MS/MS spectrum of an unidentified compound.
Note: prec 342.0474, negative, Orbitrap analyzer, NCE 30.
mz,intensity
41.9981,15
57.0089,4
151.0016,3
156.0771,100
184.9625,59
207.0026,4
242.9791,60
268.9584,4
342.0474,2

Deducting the [M-H]- adduct from the precursor gives 342.0474 + 1.0073 = 343.0547 Da.
Mass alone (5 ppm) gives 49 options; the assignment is C14H15ClFN3O2S, error -3.1 ppm, RDBE 8.
Interpreting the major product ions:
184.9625 C8H3ClFS-, loss of C6H11N3O2
156.0771 C6H10N3O2-, loss of C8H4ClFS
57.0089 CHN2O-, loss of C13H13ClFNOS
41.9981 CNO-, loss of C13H14ClFN2OS; cyanate
Which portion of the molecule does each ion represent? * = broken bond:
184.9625 *c1sc2cc(F)ccc2c1Cl
156.0771 *C(=O)NNC(=O)NCCCC
The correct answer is N-butyl-2-[(3-chloro-6-fluoro-1-benzothien-2-yl)carbonyl]hydrazinecarboxamide, C14H15ClFN3O2S, SMILES CCCCNC(=O)NNC(=O)c1sc2cc(F)ccc2c1Cl.
